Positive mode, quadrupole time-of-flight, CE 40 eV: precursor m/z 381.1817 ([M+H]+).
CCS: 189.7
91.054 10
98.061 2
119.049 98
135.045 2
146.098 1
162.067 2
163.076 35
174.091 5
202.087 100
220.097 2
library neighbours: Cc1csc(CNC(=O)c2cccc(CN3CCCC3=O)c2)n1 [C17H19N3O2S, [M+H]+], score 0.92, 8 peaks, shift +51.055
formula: C22H24N2O4
fragments: 202.087 C12H12NO2+; 163.076 C10H11O2+; 119.049 C8H7O+
diagnostic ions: 91.054 = benzyl/tropylium
smiles: O=C(NCCc1ccc2c(c1)OCCO2)c1cccc(CN2CCCC2=O)c1
